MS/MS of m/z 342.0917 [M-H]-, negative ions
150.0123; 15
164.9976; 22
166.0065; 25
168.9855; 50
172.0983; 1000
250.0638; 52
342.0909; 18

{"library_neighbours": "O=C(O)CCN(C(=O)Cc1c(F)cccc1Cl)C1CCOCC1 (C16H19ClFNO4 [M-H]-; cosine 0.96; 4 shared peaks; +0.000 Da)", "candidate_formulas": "C16H19ClFNO4 (+0.9 ppm), C12H18ClN7OS (+2.2 ppm), C17H15ClFN5 (-3.0 ppm), C12H15ClFN7O2 (+8.7 ppm); 75 CHNOPSFCl formulas within 10 ppm", "formula": "C16H19ClFNO4", "smiles": "O=C(O)CCN(CC1CCCO1)C(=O)Cc1c(F)cccc1Cl", "instrument": "Bruker timsTOF Pro 2", "collision_energy": "20/40/60 eV combined", "ccs": "182.4"}
